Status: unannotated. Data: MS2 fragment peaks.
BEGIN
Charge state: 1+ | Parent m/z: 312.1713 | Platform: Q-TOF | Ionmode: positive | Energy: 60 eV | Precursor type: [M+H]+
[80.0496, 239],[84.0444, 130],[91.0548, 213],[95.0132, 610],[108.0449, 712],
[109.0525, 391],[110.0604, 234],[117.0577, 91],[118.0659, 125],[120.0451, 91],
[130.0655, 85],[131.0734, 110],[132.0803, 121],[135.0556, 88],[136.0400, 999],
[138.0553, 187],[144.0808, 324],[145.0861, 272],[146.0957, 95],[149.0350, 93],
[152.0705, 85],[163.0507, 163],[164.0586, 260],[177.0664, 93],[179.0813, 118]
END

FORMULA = C18H21N3O2
SMILES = CC1CN(C)c2ccccc2CN1C(=O)c1ccc(=O)n(C)c1
